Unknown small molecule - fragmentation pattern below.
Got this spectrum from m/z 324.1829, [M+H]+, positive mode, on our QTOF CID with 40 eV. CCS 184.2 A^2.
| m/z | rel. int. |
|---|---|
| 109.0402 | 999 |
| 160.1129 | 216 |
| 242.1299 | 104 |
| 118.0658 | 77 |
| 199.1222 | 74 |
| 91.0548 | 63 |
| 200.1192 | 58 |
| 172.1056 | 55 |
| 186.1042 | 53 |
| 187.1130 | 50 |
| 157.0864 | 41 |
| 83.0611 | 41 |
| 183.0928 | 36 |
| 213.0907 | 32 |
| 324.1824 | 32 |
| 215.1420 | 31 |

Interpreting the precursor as [M+H]+ gives M = 324.1829 - 1.0073, i.e. 323.1756 Da.
Note: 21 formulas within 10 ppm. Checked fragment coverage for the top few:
C15H22FN5O2 -0.4 ppm, 82%
C16H26N3O2P -2.0 ppm, 82%
C10H23ClFN9 +2.2 ppm, 83%
C18H21N5O +3.1 ppm, 91%
C15H25N5OS -7.3 ppm, 82%
Chosen: C18H21N5O. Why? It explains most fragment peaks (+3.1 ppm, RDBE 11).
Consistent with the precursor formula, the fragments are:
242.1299 C14H16N3O+, loss of C4H6N2
200.1192 C12H14N3+, loss of C6H8N2O
199.1222 C13H15N2+, loss of C5H7N3O
109.0402 C5H5N2O+, loss of C13H17N3
91.0548 C7H7+, loss of C11H15N5O
The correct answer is 1-methyl-N-[1-(3-methylphenyl)-5-propyl-1H-pyrazol-4-yl]-1H-pyrazole-5-carboxamide, C18H21N5O, SMILES CCCc1c(NC(=O)c2ccnn2C)cnn1-c1cccc(C)c1.
